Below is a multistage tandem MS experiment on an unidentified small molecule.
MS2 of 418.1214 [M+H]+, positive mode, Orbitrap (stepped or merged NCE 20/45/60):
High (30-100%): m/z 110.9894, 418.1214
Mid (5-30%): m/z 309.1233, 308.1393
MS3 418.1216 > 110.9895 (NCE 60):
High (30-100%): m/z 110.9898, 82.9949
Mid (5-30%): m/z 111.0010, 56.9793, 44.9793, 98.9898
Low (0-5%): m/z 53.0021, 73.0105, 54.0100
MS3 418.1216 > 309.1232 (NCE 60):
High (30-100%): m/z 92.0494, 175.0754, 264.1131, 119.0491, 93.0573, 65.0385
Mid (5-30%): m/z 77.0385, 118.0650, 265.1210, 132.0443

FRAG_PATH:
C23H20N3O3S+ -(C18H17N3O2)-> C5H3OS+
1. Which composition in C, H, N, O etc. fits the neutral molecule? C23H19N3O3S
2. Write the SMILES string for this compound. COc1ccc(-c2c(NC(=O)c3cccs3)n(-c3ccccc3)nc(C)c2=O)cc1
